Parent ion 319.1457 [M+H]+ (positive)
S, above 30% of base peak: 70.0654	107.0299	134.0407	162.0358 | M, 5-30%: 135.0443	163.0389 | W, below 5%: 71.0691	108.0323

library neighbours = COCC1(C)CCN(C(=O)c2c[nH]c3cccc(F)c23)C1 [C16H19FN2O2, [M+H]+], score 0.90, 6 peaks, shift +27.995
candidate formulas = C17H19FN2O3 (+1.4 ppm), C10H16F2N8O2 (+6.3 ppm), C12H25F3N2S2 (-8.5 ppm); 46 CHNOPSFCl formulas within 10 ppm
formula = C17H19FN2O3
groups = ester; amide; benzene ring; indole; pyrrolidine; aryl fluoride
smiles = CCOC(=O)CC1CCCN1C(=O)c1c[nH]c2cc(F)ccc12
name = ethyl 2-[1-(6-fluoro-1H-indole-3-carbonyl)pyrrolidin-2-yl]acetate
instrument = Bruker timsTOF Pro 2
collision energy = 60 eV
ccs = 175.4
